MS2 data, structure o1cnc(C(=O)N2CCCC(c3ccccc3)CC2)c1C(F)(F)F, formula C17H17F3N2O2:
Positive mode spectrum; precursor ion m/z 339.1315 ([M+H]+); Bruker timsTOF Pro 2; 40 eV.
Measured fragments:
BEGIN PEAKS
81.0702|0.07 (C6H9+)
91.0549|0.45
105.0707|0.22
115.0552|0.07
117.0707|0.46
131.0863|0.13
163.9961|1.00 (C5HF3NO2+)
193.0225|0.11 (C6H4F3N2O2+)
END PEAKS
Ion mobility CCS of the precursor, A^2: 170.4
